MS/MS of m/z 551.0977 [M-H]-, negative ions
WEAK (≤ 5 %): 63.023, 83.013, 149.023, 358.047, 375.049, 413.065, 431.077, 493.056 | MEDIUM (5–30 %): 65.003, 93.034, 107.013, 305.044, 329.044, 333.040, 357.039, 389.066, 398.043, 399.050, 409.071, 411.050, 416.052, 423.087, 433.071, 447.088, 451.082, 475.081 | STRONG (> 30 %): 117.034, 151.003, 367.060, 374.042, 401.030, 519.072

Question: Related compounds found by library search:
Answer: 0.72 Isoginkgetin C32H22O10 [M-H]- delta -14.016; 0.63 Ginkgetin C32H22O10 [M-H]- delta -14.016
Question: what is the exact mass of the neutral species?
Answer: 552.1056
Question: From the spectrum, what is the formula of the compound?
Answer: C31H20O10
Question: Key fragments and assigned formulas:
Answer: 519.072 C30H15O9-, 411.050 C24H11O7-, 399.050 C23H11O7-, 398.043 C23H10O7-, 357.039 C21H9O6-, 151.003 C7H3O4-, 117.034 C8H5O-, 93.034 C6H5O-
Question: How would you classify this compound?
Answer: Phenylpropanoids and polyketides > Flavonoids
Question: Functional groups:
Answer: phenol, methoxy, benzene ring
Question: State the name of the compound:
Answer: Bilobetin
Question: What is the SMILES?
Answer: COc1ccc(-c2cc(=O)c3c(O)cc(O)cc3o2)cc1-c1c(O)cc(O)c2c(=O)cc(-c3ccc(O)cc3)oc12
Question: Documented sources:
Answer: Ginkgo biloba, Taxus baccata, Selaginella willdenowii and others
Question: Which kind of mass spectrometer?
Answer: Orbitrap ID-X
Question: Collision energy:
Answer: NCE 60%
